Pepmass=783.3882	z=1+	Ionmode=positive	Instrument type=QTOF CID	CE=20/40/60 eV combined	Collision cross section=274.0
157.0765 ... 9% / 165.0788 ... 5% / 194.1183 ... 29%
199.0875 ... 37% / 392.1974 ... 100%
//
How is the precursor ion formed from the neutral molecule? [2M+H]+. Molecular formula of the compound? C23H25N3O3. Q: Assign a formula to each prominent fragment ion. 392.1974 C23H26N3O3+, 199.0875 C12H11N2O+, 194.1183 C11H16NO2+. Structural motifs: amide, benzene ring, pyrazole. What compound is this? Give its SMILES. CCOc1cc2c(cc1NC(=O)CCc1cnn(-c3ccccc3)c1)OC(C)C2.
